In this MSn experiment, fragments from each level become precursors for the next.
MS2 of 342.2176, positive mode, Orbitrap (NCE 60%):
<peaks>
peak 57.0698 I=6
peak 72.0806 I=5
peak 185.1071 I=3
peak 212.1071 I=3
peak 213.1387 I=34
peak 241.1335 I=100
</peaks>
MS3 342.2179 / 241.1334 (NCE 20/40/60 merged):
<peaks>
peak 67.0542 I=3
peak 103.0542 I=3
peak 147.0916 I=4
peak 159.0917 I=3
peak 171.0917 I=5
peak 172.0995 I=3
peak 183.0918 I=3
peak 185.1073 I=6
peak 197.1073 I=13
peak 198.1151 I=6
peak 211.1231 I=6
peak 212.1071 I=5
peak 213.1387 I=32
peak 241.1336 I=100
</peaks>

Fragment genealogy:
C20H28N3O2+, minus C5H11NO gives C15H17N2O+
What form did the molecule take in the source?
[M+H]+
Formula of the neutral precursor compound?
C20H27N3O2
Tentative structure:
Cc1cc2c(cc1C)N(CC(=O)NC(C)(C)C)C(=O)C1CCCC1=N2
